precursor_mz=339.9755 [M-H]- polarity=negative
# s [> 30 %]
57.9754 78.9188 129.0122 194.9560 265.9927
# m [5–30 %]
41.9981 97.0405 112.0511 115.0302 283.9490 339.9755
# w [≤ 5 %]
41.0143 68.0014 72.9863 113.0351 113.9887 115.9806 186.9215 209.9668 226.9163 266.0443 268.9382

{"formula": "C12H12BrN3O2S", "diagnostic_ions": "78.9188 = bromide; 41.9981 = cyanate", "rdbe": "8", "groups": "amide, thioether, benzene ring, aryl bromide", "smiles": "o1c(CC)nnc1SCC(=O)Nc1cccc(Br)c1", "instrument": "Orbitrap ID-X, MSn scans merged into one pseudo-MS2", "collision_energy": "NCE 20/30/40/60 merged"}
